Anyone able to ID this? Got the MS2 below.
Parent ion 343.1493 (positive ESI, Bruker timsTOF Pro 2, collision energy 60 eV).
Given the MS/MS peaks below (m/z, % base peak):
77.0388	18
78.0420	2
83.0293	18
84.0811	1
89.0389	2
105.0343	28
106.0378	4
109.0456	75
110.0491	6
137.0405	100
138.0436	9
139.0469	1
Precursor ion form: [M+H]+. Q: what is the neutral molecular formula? C16H23FN2O3S. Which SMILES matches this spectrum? CCN(C1CCN(C(=O)c2cc(C)ccc2F)CC1)S(C)(=O)=O.
